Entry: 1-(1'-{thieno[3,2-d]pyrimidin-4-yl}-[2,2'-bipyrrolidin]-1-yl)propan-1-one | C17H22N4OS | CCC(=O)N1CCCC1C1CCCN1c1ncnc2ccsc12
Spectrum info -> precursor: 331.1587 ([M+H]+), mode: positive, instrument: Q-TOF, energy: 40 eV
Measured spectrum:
70.0656 10 C4H8N+
79.0544 23 C6H7+
107.0861 18 C8H11+
124.1128 31 C8H14N+
152.0285 24 C6H6N3S+
164.0284 100 C7H6N3S+
177.0366 7
331.1589 12 C17H23N4OS+
Collision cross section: 172.0
